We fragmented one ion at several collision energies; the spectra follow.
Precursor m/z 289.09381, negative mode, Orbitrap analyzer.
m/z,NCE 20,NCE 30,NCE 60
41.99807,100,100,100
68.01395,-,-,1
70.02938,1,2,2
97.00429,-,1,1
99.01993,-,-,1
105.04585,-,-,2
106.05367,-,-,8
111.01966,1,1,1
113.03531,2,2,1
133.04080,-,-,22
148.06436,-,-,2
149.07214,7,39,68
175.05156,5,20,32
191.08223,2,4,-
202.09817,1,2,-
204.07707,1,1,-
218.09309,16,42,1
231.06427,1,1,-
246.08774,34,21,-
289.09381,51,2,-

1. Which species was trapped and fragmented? [M-H]-
2. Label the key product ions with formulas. 246.08774 C12H12N3O3-, 218.09309 C11H12N3O2-, 175.05156 C9H7N2O2-, 149.07214 C8H9N2O-, 133.04080 C7H5N2O-, 41.99807 CNO-
3. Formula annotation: C13H14N4O4
4. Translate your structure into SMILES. N(C(C)=O)c1ccc(NC(=O)CN2CC(=O)NC2=O)cc1
